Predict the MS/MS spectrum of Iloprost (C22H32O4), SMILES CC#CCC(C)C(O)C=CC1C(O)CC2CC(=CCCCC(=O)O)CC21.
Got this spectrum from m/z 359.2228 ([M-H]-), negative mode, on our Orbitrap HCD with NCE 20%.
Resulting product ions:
MZ	rel. int.
231.1381	55
249.1486	25
323.2003	26
341.2105	141
359.2211	999
